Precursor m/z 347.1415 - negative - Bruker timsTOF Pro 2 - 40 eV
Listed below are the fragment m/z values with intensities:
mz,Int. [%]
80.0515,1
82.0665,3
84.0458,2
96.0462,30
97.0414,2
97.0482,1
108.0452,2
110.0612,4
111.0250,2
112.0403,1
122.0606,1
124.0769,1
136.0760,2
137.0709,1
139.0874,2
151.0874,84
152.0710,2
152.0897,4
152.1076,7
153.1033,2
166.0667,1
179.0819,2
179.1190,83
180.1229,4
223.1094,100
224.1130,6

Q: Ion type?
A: [M-H]-
Q: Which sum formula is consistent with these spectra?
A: C18H21FN2O4
Q: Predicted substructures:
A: carboxylic acid; amide; tertiary amine; benzene ring; pyrrolidine; aryl fluoride
Q: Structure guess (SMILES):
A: c12ccc(F)cc1CN(C(=O)C1CCC(C(=O)O)N1C1CC1)CCO2
Q: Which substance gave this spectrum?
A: 1-cyclopropyl-5-(7-fluoro-2,3,4,5-tetrahydro-1,4-benzoxazepine-4-carbonyl)pyrrolidine-2-carboxylic acid
